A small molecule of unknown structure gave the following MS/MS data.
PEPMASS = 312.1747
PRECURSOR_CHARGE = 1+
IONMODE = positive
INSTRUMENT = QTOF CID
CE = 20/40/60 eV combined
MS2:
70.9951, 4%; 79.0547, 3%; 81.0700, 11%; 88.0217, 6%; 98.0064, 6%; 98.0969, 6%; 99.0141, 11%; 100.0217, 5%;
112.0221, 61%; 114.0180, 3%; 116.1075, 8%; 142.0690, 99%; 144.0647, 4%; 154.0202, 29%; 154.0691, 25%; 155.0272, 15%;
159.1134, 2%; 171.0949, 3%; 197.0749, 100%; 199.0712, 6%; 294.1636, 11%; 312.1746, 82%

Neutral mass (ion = [M+H]+): 312.1747 - 1.0073 = 311.1674 Da.
10 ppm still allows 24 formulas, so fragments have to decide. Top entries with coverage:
C15H25N3O2S +2.2 ppm, 97%
C10H26ClN7S +4.9 ppm, 65%
C8H22FN9OS +7.1 ppm, 93%
C10H23F2N7S -9.5 ppm, 57%
Fragment-based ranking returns C15H25N3O2S; error = +2.2 ppm, RDBE = 5.
Product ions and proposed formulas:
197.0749 C9H13N2OS+, loss of C6H13NO
154.0691 C8H12NS+, loss of C7H14N2O2
154.0202 C6H6N2OS+, loss of C9H20NO
142.0690 C7H12NS+, loss of C8H14N2O2
112.0221 C5H6NS+, loss of C10H20N2O2
Substructure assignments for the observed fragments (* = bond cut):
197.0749 *C(=O)NCc1cnc(CC(C)C)s1
154.0691 *Cc1cnc(CC(C)C)s1
154.0202 *Cc1ncc(CNC(*)=O)s1
142.0690 *c1cnc(CC(C)C)s1
Everything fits CC(C)Cc1ncc(CNC(=O)NCC2CCC(O)C2)s1, a C15H25N3O2S molecule.
